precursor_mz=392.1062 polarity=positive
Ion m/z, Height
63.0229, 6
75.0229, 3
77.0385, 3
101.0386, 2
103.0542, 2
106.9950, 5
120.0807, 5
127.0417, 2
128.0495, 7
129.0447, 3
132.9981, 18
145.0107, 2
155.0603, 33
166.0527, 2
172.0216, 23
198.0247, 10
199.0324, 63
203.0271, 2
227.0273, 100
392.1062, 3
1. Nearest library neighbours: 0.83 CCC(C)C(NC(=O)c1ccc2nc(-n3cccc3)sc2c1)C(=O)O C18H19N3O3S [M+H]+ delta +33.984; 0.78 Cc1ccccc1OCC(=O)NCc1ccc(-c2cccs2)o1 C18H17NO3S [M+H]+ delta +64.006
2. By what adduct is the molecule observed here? [M+H]+
3. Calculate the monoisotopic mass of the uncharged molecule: 391.0991
4. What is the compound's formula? C21H17N3O3S
5. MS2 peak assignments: 227.0273 C12H7N2OS+, 199.0324 C11H7N2S+, 198.0247 C11H6N2S+, 132.9981 C7H3NS+, 128.0495 C9H6N+
6. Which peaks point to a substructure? 120.0807 = phenylalanine immonium; 77.0385 = phenyl
7. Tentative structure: O=C(NC(Cc1ccccc1)C(=O)O)c1ccc2nc(-n3cccc3)sc2c1
8. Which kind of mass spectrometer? Orbitrap ID-X, MSn scans merged into one pseudo-MS2
9. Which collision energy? merged NCE 15/20/40/60
